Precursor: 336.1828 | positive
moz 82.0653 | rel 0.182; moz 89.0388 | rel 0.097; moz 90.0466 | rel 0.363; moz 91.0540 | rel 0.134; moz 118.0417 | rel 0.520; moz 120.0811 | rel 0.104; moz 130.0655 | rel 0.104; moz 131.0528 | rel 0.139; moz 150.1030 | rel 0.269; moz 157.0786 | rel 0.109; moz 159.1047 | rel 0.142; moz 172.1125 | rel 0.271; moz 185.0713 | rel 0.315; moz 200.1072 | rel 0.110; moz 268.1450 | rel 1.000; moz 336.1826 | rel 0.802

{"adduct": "[M+H]+", "neutral_mass": "335.1746", "formula": "C19H21N5O", "fragments": "268.1450 C16H18N3O+, 185.0713 C11H9N2O+, 172.1125 C12H14N+, 118.0417 C6H4N3+, 90.0466 C7H6+", "diagnostic_ions": "91.0540 = benzyl/tropylium", "smiles": "O=C(c1ccc(Cn2ccnc2)cc1)N1CCCC1Cn1cccn1", "instrument": "Bruker timsTOF Pro 2", "collision_energy": "20/40/60 eV combined", "ccs": "180.0"}
